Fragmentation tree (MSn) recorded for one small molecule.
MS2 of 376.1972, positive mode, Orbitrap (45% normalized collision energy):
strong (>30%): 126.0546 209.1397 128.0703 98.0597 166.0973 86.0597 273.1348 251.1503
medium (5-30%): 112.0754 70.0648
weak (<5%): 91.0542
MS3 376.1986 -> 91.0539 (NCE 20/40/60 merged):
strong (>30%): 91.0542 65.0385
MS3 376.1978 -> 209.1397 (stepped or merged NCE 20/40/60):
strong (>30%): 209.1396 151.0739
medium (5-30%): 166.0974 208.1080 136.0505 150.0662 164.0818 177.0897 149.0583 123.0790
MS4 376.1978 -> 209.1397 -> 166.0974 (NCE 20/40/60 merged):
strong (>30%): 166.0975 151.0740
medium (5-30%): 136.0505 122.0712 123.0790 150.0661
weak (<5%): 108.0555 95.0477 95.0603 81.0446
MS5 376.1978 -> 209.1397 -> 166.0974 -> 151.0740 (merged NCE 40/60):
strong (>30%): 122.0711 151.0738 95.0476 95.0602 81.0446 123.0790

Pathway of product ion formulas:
C18H26N5O4+ -(C8H9NO3)-> C10H17N4O+ -(C2H5N)-> C8H12N3O+ -(CH3)-> C7H9N3O+
ADDUCT	[M+H]+
FORMULA	C18H25N5O4
SMILES	COc1ccc(NC(=O)C2CCNC(=O)C2)c(N2CCN(C(C)=O)CC2)n1
NAME	N-[2-(4-acetylpiperazin-1-yl)-6-methoxypyridin-3-yl]-2-oxopiperidine-4-carboxamide
